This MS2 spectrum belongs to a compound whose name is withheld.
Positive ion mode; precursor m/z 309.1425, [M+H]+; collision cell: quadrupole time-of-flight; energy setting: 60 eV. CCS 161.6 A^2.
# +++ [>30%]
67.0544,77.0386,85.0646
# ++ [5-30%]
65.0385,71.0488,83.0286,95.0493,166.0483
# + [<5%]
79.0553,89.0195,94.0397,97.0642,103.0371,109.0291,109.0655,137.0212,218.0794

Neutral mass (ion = [M+H]+): 309.1425 - 1.0073 = 308.1352 Da.
Candidates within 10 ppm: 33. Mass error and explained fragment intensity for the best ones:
C13H19F3N2O3 +1.4 ppm, 100%
C11H16N8O3 +2.2 ppm, 98%
C16H18F2N2O2 +5.2 ppm, 100%
C13H22F2N2O2S -5.8 ppm, 99%
Product-ion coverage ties C13H19F3N2O3 with C16H18F2N2O2; formula assigned as C13H19F3N2O3 (+1.4 ppm, RDBE 4).
Reading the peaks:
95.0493 C6H7O+, loss of C7H13F3N2O2
85.0646 C5H9O+, loss of C8H11F3N2O2
77.0386 C6H5+, loss of C7H15F3N2O3
67.0544 C5H7+, loss of C8H13F3N2O3
65.0385 C5H5+, loss of C8H15F3N2O3
Fragment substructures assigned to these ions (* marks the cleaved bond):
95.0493 *CCC1(C(*)=O)CC1
85.0646 *OCCC1(*)CC1
67.0544 *CCC1(*)CC1
65.0385 *CCC1(*)CC1
Assigned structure COCCC1(C(=O)N2CC(C(N)=O)C(C(F)(F)F)C2)CC1; molecular formula C13H19F3N2O3.
